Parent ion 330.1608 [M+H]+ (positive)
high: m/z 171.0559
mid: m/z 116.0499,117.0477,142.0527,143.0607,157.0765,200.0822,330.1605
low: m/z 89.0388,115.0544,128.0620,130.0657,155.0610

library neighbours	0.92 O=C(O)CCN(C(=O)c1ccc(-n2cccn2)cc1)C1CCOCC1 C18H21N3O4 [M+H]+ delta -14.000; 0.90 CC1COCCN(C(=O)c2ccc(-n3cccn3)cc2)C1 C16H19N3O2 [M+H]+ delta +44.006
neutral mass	329.1528
formula	C21H19N3O
fragments	200.0822 C11H10N3O+, 171.0559 C10H7N2O+, 143.0607 C9H7N2+, 142.0527 C9H6N2+, 116.0499 C8H6N+
name	4-phenyl-1-[4-(1H-pyrazol-1-yl)benzoyl]-1,2,3,6-tetrahydropyridine
smiles	O=C(c1ccc(-n2cccn2)cc1)N1CC=C(c2ccccc2)CC1
instrument	Bruker timsTOF Pro 2
collision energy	stepped 20/40/60 eV
ccs	186.7
